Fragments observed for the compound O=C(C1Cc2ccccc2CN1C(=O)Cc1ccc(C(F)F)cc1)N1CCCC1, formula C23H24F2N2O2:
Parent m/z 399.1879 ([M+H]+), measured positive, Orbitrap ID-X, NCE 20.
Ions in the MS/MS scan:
TALL, 30-100%: 132.0806 [C9H10N+]; 300.1193 [C18H16F2NO+]; 328.1142 [C19H16F2NO2+]. SHORT, 0-5%: 72.0806 [C4H10N+].
